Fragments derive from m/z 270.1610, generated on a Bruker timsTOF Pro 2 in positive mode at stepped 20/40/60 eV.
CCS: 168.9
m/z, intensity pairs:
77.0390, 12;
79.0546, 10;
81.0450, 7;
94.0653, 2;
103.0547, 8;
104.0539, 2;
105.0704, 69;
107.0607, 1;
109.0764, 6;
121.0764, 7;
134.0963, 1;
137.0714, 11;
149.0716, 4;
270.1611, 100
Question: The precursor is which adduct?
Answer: [M+H]+
Question: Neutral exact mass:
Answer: 269.1528
Question: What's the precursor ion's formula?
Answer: C16H20N3O+
Question: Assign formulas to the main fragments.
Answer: 137.0714 C7H9N2O+; 105.0704 C8H9+; 103.0547 C8H7+; 79.0546 C6H7+; 77.0390 C6H5+
Question: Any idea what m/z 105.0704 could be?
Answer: C8H9+
Question: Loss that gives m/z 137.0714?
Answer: C9H11N
Question: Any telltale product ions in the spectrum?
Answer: 77.0390 = phenyl
Question: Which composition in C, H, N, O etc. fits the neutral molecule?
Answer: C16H19N3O
Question: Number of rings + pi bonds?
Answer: 9
Question: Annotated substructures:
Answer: amide, benzene ring, imidazole
Question: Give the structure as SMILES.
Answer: Cc1cccc(CNC(=O)C2CCc3cncn3C2)c1
Question: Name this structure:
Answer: N-[(3-methylphenyl)methyl]-5H,6H,7H,8H-imidazo[1,5-a]pyridine-6-carboxamide
